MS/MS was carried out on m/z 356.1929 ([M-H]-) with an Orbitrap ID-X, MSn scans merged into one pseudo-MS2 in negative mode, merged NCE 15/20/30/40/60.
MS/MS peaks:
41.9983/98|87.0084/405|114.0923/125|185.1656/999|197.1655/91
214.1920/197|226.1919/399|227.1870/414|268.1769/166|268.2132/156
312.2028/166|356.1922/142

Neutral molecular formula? C15H27N5O5. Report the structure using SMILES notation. CC(C)CC(NC(=O)C1OC1C(=O)O)C(=O)NCCCCN=C(N)N.
